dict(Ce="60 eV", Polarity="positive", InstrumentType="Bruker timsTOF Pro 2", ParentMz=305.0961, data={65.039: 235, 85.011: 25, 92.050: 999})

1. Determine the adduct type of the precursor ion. [M+H]+
2. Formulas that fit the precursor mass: C15H16N2O3S (+2.2 ppm), C10H11F3N6O2 (-2.4 ppm), C12H14F2N2O5 (+5.7 ppm), C8H19ClFN4O3P (+6.9 ppm), C17H14F2O3 (-7.5 ppm); 59 CHNOPSFCl formulas within 10 ppm
3. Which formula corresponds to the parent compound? C15H16N2O3S
4. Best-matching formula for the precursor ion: C15H17N2O3S+
5. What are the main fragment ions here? 92.050 C6H6N+
6. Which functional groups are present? ester; amide; pyridine; thiophene
7. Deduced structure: Cc1cc(NC(=O)c2cccc(C)n2)sc1C(=O)OCC
